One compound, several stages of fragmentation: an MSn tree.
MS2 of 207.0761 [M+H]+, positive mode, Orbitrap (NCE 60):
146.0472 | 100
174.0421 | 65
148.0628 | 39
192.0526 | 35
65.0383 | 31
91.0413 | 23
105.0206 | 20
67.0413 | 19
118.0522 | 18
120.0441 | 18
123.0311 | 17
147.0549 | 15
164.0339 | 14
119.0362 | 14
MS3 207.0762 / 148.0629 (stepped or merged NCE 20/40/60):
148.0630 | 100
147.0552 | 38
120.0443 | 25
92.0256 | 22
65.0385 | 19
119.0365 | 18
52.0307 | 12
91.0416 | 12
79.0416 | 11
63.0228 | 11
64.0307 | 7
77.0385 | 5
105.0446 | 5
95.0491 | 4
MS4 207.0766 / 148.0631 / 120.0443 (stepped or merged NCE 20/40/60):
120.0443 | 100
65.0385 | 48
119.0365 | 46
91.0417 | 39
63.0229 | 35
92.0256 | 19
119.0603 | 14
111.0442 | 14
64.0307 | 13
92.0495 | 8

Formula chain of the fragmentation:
C10H11N2O3+, minus C2H3O2 gives C8H8N2O+, minus CH2N gives C7H6NO+
formula	C10H10N2O3
name	2-(Dimethylamino)-1,3-benzoxazole-7-carboxylic acid
smiles	CN(C)c1nc2cccc(C(=O)O)c2o1
